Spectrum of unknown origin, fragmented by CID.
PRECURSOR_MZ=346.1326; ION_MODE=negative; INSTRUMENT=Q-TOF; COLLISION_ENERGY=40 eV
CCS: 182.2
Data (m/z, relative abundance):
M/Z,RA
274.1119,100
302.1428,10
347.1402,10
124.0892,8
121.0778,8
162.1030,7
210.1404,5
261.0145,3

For [M-H]- the neutral molecule weighs 346.1326 + 1.0073 = 347.1399.
64 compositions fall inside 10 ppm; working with C18H22ClN3O2 (-0.5 ppm; RDBE 9).
Assign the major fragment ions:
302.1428 C17H21ClN3-, loss of carbon dioxide (CO2)
274.1119 C15H17ClN3-, loss of C3H4O2
162.1030 C9H12N3-, loss of C9H9ClO2
121.0778 C7H9N2-, loss of C11H12ClNO2
The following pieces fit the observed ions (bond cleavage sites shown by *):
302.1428 *c1cccc(Cl)c1CN1CCC(c2cnn(CC)c2)CC1
274.1119 *c1cccc(Cl)c1CN1CCC(c2cnn(*)c2)CC1
The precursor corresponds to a C18H22ClN3O2 species with structure c1ccc(Cl)c(CN2CCC(c3cnn(CC)c3)CC2)c1C(=O)O.
